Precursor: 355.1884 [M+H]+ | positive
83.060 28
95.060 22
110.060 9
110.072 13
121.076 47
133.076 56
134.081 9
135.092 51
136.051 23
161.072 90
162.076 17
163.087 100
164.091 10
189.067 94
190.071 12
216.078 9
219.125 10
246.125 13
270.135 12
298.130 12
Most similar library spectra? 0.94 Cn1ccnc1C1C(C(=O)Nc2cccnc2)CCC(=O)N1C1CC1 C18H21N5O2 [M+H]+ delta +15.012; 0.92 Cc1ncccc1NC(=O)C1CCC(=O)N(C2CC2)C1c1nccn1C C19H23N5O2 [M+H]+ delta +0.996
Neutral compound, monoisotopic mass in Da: 354.1804
Possible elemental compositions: C18H22N6O2 (+2.0 ppm), C14H27FN2O7 (+2.5 ppm), C17H26N2O6 (+5.8 ppm), C13H20F2N10 (-8.3 ppm), C23H22N4 (-9.4 ppm); 51 CHNOPSFCl formulas within 10 ppm
Best-fit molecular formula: C18H22N6O2
From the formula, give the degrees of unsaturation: 11
Compound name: (2S,3S)-1-cyclopropyl-2-(1-methyl-1H-imidazol-2-yl)-N-(2-methylpyrimidin-5-yl)-6-oxopiperidine-3-carboxamide
Inferred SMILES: Cc1ncc(NC(=O)C2CCC(=O)N(C3CC3)C2c2nccn2C)cn1
Instrument: Bruker timsTOF Pro 2
Energy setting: 40 eV
CCS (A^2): 189.8
